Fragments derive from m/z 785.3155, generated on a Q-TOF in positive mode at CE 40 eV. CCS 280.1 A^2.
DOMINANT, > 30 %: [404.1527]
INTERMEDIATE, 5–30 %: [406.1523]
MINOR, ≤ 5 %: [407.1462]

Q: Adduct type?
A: [2M+Na]+
Q: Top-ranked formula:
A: C20H23N5OS
Q: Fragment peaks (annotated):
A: 404.1527 C20H23N5NaOS+
